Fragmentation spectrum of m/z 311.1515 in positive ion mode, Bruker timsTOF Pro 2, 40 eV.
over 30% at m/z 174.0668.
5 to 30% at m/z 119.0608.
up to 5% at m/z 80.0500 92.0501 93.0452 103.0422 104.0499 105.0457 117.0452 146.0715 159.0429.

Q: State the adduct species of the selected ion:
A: [M+H]+
Q: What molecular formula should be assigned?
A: C17H18N4O2
Q: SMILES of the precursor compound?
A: CCOc1ccc(NC(=O)c2cnn(C)c2-n2cccc2)cc1
